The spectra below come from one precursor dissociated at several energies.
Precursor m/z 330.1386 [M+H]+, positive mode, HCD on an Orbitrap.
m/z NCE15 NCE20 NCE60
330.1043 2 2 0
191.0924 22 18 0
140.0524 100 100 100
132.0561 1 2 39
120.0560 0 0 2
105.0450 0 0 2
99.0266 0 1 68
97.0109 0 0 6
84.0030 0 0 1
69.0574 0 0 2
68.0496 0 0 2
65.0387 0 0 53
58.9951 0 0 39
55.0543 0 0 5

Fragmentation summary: 191.0924 C9H11N4O+, 140.0524 C7H10NS+, 132.0561 C7H6N3+
Which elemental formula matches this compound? C16H19N5OS
Structure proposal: Cc1nc(C)c(C(C)N(C)C(=O)Cn2ncc3cccnc32)s1
